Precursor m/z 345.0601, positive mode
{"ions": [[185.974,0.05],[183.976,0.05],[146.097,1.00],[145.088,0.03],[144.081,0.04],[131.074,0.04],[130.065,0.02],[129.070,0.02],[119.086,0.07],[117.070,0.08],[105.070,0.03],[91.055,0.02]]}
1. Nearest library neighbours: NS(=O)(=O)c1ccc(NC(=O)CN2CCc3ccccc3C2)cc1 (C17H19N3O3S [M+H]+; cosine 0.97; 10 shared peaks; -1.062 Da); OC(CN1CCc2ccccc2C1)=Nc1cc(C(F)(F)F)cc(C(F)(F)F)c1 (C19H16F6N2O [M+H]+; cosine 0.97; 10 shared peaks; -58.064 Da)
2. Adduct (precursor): [M+H]+
3. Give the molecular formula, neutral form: C17H17BrN2O
4. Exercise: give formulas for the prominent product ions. 183.976 C7H7BrN+, 146.097 C10H12N+, 144.081 C10H10N+, 131.074 C9H9N+, 119.086 C9H11+, 117.070 C9H9+
5. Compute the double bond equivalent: 10
6. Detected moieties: amide, tertiary amine, benzene ring, aryl bromide
7. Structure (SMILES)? O=C(CN1CCc2ccccc2C1)Nc1cccc(Br)c1
8. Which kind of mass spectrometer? Bruker timsTOF Pro 2
9. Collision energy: 40 eV
10. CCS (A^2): 180.1
